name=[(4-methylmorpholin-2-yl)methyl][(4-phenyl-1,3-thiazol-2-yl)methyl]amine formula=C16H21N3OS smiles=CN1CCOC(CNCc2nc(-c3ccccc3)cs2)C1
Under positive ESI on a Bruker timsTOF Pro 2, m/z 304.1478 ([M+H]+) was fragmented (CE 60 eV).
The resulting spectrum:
[(91.0558,14.6) (107.0267,5.4) (134.0192,96.8) (135.0256,64.1) (162.0357,100.0)(C9H8NS+) (190.0482,5.4)]
Collision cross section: 165.0
